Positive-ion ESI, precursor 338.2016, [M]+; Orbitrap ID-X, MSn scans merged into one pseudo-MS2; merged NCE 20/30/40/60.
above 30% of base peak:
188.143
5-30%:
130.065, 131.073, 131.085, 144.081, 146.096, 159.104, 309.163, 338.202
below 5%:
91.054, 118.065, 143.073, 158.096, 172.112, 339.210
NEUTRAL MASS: 338.2028
PRECURSOR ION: C18H30N2O2S+
FRAGMENTS: 309.163 C16H25N2O2S+, 188.143 C13H18N+, 159.104 C11H13N+, 146.096 C10H12N+, 131.085 C10H11+
DIAGNOSTIC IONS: 91.054 = benzyl/tropylium
FORMULA: C18H30N2O2S
RDBE: 5
GROUPS: aniline nitrogen; sulfonamide; benzene ring
SMILES: CCCN1CCCc2cc(CCNS(=O)(=O)CC(C)C)ccc21
